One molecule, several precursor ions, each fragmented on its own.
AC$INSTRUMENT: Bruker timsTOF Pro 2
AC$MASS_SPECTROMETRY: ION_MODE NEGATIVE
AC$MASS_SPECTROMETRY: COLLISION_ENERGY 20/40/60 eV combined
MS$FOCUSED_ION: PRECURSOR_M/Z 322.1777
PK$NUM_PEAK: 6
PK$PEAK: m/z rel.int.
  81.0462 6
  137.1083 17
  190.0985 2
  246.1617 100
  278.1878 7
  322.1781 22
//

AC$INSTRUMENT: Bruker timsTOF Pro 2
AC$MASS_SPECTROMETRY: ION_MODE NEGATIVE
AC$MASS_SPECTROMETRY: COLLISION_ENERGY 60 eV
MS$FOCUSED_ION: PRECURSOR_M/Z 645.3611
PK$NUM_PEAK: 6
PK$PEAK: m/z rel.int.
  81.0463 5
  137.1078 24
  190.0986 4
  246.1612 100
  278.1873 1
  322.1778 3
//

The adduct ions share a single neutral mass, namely 323.1850 from 322.1777 as [M-H]-, 323.1842 from 645.3611 as [2M-H]-.
Formula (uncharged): C16H25N3O4. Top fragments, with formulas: from the [M-H]- precursor, 278.1878 C15H24N3O2-; 246.1617 C14H20N3O-; 137.1083 C8H13N2-; 81.0462 C4H5N2-. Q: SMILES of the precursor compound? COC1CC(CC(=O)O)N(C(=O)c2cnn(CC(C)C)c2C)C1.
